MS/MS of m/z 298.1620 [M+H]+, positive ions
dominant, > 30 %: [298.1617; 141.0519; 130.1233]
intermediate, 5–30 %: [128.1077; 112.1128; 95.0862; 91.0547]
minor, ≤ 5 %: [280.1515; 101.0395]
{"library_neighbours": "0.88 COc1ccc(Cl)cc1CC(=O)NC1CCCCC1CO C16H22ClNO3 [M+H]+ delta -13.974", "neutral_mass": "297.1540", "formula": "C16H21F2NO2", "fragments": "141.0519 C8H7F2+; 130.1233 C7H16NO+; 112.1128 C7H14N+", "smiles": "CC1CC(CO)CCN1C(=O)Cc1cccc(C(F)F)c1", "instrument": "Bruker timsTOF Pro 2", "collision_energy": "20/40/60 eV combined", "ccs": "171.4"}
